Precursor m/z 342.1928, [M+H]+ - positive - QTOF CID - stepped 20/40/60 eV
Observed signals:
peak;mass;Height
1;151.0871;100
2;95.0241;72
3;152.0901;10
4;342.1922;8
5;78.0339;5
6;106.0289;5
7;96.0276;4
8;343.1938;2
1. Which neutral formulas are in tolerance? C18H23N5O2 (+1.0 ppm), C14H28FNO7 (+1.6 ppm), C15H29F2NO3S (+5.6 ppm), C13H21F2N9 (-9.6 ppm); 32 CHNOPSFCl formulas within 10 ppm
2. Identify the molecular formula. C18H23N5O2
3. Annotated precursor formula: C18H24N5O2+
4. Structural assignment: CC(C)Cn1cc(C(=O)N2CCN(C(=O)c3cccnc3)CC2)cn1
